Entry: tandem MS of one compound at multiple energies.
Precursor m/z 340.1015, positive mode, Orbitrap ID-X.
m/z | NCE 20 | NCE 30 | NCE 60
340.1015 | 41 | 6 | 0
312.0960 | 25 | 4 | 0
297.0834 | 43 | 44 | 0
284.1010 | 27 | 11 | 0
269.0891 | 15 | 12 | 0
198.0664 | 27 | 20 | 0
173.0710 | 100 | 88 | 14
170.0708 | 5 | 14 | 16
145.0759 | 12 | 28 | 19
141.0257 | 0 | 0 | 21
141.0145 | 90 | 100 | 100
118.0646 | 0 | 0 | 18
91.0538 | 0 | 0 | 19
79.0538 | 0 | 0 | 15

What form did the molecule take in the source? [M+H]+. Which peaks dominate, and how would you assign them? 91.0538 C7H7+, 79.0538 C6H7+. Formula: C17H11F2N5O. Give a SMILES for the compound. Cc1ccc(-n2nnnc2-c2cnoc2-c2ccc(F)cc2F)cc1.
